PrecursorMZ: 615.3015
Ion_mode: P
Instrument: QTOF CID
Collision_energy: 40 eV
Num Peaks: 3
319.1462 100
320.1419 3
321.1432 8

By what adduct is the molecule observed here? [2M+Na]+. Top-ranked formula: C15H24N2O2S.
